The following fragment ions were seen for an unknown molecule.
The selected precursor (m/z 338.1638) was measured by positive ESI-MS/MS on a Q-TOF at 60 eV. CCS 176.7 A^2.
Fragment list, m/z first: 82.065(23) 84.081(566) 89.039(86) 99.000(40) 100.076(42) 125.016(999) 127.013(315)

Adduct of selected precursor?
[M+H]+
Exact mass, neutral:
337.1557
Precursor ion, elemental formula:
C17H25ClN3O2+
Assigned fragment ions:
125.016 C7H6Cl+, 100.076 C5H10NO+, 89.039 C7H5+, 84.081 C5H10N+
Formula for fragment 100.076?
C5H10NO+
Name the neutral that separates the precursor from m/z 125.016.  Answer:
C10H19N3O2
Are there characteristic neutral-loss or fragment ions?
125.016 = chlorobenzyl; 100.076 = methylene-morpholinium
What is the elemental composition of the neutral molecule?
C17H24ClN3O2
Rings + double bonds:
7
Which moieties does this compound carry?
tertiary amine, urea, benzene ring, morpholine, pyrrolidine, aryl chloride
Give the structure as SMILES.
c1c(Cl)cccc1CNC(=O)N1CCCC1CN1CCOCC1
